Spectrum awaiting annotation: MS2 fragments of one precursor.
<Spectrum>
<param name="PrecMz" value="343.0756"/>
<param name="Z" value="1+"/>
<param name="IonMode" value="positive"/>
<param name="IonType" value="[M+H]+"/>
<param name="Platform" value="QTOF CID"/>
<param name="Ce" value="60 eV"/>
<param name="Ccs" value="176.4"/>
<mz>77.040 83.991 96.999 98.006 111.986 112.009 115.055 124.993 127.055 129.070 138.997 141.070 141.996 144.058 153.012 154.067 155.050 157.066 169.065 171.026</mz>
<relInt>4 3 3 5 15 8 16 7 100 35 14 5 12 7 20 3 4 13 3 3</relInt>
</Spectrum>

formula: C17H14N2O4S
smiles: c1(OCC(=O)NCc2nc(C(=O)O)cs2)cccc2ccccc12
